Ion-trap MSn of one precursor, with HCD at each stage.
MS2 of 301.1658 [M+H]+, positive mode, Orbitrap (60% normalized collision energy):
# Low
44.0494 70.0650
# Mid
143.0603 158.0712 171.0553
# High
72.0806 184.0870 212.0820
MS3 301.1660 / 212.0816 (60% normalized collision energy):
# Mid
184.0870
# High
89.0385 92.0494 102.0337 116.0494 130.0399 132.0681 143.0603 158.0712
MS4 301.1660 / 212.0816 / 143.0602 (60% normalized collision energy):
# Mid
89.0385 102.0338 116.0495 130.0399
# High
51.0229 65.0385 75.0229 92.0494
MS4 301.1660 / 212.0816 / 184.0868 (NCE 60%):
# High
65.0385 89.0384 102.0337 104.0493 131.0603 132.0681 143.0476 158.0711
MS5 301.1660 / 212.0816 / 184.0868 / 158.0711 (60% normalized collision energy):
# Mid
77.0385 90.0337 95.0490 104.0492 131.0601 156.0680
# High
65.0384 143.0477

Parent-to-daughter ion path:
C16H21N4O2+, minus C4H11NO gives C12H10N3O+, minus CO gives C11H10N3+, minus C2H2 gives C9H8N3+
Formula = C16H20N4O2
Smiles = Cc1nn2c3ccccc3n(C)c2c1C(=O)OCCN(C)C
